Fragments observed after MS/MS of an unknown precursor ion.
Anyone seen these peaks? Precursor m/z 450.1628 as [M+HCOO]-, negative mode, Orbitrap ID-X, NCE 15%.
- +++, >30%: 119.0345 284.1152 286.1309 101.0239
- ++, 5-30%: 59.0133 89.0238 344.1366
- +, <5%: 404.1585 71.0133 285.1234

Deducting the [M+HCOO]- adduct from the precursor gives 450.1628 - 44.9982 = 405.1646 Da.
Against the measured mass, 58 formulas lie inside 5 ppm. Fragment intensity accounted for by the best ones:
C14H28FNO11 -0.1 ppm, 100%
C18H31NO5S2 +0.6 ppm, 100%
C18H23N5O6 -0.6 ppm, 100%
C12H24N9O5P +2.0 ppm, 100%
C12H29Cl2N7O4 -3.0 ppm, 100%
Equal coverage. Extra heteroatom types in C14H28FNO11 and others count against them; C18H23N5O6 stands (-0.6 ppm, RDBE 10).
With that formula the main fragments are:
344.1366 C16H18N5O4-, loss of C3H6O4
286.1309 C14H16N5O2-, loss of C5H8O6
284.1152 C14H14N5O2-, loss of C5H10O6
119.0345 C4H7O4-, loss of C15H17N5O4
101.0239 C4H5O3-, loss of C15H19N5O5
89.0238 C3H5O3-, loss of C16H19N5O5
59.0133 C2H3O2-, loss of C17H21N5O6
Everything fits Roseoflavin, C18H23N5O6, SMILES Cc1cc2nc3c(=O)[nH]c(=O)nc-3n(CC(O)C(O)C(O)CO)c2cc1N(C)C.
From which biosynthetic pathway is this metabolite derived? Alkaloids; Pseudoalkaloids; pteridine alkaloids
